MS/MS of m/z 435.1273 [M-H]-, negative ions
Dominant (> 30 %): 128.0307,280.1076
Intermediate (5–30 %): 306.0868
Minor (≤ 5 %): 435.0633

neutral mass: 436.1347
formula: C23H18F2N4O3
precursor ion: C23H17F2N4O3-
groups: methoxy; urea; benzene ring; pyrimidine; aryl fluoride
smiles: COc1ccc(-n2c(C)nc3ccc(NC(=O)Nc4cc(F)ccc4F)cc3c2=O)cc1
instrument: Orbitrap ID-X
collision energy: 20% (normalized)
